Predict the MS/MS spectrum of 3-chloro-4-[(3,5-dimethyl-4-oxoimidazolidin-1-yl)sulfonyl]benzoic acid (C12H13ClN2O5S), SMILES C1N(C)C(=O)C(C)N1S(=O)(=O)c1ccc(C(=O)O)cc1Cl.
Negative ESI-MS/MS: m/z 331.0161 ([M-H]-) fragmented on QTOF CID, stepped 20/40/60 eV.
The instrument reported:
111.0014 54 C6H4Cl-
126.9951 2 C6H4ClO-
157.9609 2 C6H3ClOS-
164.9988 13
174.9629 100 C6H4ClO2S-
180.0222 12
228.9607 6
243.9844 50 C9H7ClNO3S-
287.0251 5 C11H12ClN2O3S-
331.0168 9 C12H12ClN2O5S-
Collision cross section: 173.8
